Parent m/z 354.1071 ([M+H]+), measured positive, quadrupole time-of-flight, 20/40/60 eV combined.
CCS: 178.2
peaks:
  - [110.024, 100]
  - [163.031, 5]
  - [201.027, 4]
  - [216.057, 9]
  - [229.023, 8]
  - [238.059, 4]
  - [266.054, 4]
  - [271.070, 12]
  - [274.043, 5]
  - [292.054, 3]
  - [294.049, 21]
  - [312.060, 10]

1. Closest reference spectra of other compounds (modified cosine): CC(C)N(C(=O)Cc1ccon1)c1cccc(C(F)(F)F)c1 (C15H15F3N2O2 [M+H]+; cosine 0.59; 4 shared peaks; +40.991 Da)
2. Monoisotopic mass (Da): 353.0987
3. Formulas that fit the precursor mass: C16H14F3N3O3 (+3.1 ppm), C14H19N5O2S2 (+5.1 ppm), C11H15N9O3S (-5.8 ppm), C15H20N3O3PS (+10.0 ppm); 97 CHNOPSFCl formulas within 10 ppm
4. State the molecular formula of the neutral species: C16H14F3N3O3
5. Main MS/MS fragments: 312.060 C13H9F3N3O3+, 294.049 C13H7F3N3O2+, 292.054 C13H8F2N3O3+, 271.070 C12H10F3N2O2+, 266.054 C12H7F3N3O+, 238.059 C11H7F3N3+, 229.023 C9H4F3N2O2+, 201.027 C8H4F3N2O+
6. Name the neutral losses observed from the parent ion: C3H6 (propene) to 312.060
7. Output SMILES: Cc1cc(-c2nc(-c3ccc(OC(C)C)cc3C(F)(F)F)no2)no1
